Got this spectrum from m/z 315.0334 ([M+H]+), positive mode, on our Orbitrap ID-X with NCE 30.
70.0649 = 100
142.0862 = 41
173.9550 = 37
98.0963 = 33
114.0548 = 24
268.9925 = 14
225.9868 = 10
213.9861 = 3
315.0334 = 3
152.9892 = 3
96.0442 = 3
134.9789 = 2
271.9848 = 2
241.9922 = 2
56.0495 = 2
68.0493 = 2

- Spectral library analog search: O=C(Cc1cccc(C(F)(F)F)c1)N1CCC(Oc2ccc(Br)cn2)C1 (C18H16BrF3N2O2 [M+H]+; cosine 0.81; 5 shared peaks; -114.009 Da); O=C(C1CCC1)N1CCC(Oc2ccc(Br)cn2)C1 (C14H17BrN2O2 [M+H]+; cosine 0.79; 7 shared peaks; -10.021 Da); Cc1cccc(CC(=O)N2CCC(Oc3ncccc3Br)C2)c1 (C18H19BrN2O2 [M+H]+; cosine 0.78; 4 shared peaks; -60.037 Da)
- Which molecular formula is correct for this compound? C12H15BrN2O3
- Major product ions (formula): 268.9925 C10H10BrN2O2+, 225.9868 C9H9BrNO+, 213.9861 C8H9BrNO+, 173.9550 C5H5BrNO+, 142.0862 C7H12NO2+, 114.0548 C5H8NO2+, 98.0963 C6H12N+, 70.0649 C4H8N+
- Are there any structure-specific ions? 70.0649 = pyrrolinium (proline/pyrrolidine immonium)
- Which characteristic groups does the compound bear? carbamate; pyridine; pyrrolidine; aryl bromide
- What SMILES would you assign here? C1CC(Oc2ccc(Br)cn2)CN1C(=O)OCC
